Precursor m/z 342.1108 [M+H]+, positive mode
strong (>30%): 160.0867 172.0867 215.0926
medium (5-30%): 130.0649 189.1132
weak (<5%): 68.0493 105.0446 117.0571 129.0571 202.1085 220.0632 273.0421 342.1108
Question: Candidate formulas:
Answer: C9H20ClN7O3S (-0.5 ppm), C16H16N5O2P (-1.9 ppm), C17H16ClN5O (-2.4 ppm), C18H19N3S2 (+4.4 ppm), C10H21ClN5O4P (+4.6 ppm); 40 CHNOPSFCl formulas within 5 ppm
Question: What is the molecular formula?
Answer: C17H16ClN5O
Question: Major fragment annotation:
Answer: 215.0926 C11H11N4O+; 189.1132 C10H13N4+; 172.0867 C10H10N3+; 160.0867 C9H10N3+
Question: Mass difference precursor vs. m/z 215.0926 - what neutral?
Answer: C6H6ClN
Question: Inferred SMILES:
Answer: Cn1nc(-c2ccccn2)cc1CNC(=O)Nc1ccccc1Cl
Question: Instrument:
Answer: Orbitrap ID-X
Question: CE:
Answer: NCE 45
